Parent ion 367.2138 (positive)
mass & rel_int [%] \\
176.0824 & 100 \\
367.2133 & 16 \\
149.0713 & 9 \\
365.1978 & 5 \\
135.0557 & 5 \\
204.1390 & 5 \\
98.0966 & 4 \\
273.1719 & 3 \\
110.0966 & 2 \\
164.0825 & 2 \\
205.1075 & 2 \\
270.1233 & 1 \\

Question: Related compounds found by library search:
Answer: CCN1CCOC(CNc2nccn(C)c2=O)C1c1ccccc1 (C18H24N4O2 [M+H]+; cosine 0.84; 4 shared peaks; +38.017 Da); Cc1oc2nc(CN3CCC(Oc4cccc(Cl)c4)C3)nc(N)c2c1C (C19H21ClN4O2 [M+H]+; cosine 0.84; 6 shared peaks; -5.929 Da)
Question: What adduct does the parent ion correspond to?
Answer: [M+H]+
Question: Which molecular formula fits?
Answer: C21H26N4O2
Question: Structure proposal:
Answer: Cc1oc2nc(CN3CCC(COc4ccccc4)CC3)nc(N)c2c1C
Question: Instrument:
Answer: Bruker timsTOF Pro 2
Question: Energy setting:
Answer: 40 eV
Question: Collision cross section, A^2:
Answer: 197.1
